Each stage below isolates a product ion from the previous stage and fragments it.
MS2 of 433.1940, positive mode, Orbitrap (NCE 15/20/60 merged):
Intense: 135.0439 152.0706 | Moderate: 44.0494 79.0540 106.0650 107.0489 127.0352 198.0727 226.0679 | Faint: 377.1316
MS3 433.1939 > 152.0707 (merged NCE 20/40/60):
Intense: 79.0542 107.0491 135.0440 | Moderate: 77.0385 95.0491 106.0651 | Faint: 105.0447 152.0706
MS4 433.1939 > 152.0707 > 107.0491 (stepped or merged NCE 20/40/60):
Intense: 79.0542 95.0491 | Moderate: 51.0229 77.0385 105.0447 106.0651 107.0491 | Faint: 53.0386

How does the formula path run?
C23H27F2N2O4+ -(C15H17F2NO2)-> C8H10NO2+ -(CH3NO)-> C7H7O+
{"adduct": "[M+H]+", "formula": "C23H26F2N2O4", "class": "Carboxylic acids and derivatives / Amino acids, peptides, and analogues", "smiles": "CC(NC(=O)Cc1cc(F)cc(F)c1)C(=O)NC(C(=O)OC(C)(C)C)c1ccccc1", "name": "dapt"}
